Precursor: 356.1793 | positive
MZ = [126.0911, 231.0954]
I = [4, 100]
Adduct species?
[M+H]+
Possible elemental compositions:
C20H25N3OS (+0.5 ppm), C18H27FNO3P (+2.2 ppm), C10H26N7O5P (-3.6 ppm), C11H26ClN7O4 (-4.1 ppm), C22H26ClNO (+4.9 ppm); 25 CHNOPSFCl formulas within 5 ppm
Empirical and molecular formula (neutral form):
C20H25N3OS
Which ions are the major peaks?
231.0954 C13H15N2S+, 126.0911 C7H12NO+
Substructures:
amide, secondary amine, benzene ring, pyrrolidine, thiazole
Molecular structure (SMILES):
Cc1sc(NC(=O)CCC2CCNC2)nc1-c1ccc2c(c1)CCC2
Which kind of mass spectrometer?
Orbitrap ID-X
Collision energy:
NCE 20%
